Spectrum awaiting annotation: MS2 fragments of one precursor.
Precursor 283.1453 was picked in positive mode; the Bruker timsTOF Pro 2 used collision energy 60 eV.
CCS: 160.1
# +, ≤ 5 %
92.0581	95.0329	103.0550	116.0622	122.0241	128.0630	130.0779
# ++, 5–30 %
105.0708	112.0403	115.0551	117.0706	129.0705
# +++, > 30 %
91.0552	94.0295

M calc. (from [M+H]+): 283.1453 - 1.0073 = 282.1380 Da
Even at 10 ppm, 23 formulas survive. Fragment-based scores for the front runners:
C14H19FN2O3 +0.2 ppm, 97%
C17H18N2O2 +4.2 ppm, 97%
C14H22N2O2S -7.7 ppm, 97%
Fragment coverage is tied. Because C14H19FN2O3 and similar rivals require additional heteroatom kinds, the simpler C17H18N2O2 is chosen (+4.2 ppm; RDBE 10).
How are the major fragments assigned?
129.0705 C10H9+, loss of C7H10N2O2
117.0706 C9H9+, loss of C8H10N2O2
115.0551 C9H7+, loss of C8H12N2O2
94.0295 C5H4NO+, loss of C12H15NO
91.0552 C7H7+, loss of C10H12N2O2; benzyl/tropylium
Explained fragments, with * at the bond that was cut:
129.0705 *CCC(*)Cc1ccccc1
117.0706 *CC(*)Cc1ccccc1
115.0551 *CC(*)Cc1ccccc1
94.0295 *c1ncccc1O
ID: O=C(c1ncccc1O)N1CCCC1Cc1ccccc1  FORMULA: C17H18N2O2
Closely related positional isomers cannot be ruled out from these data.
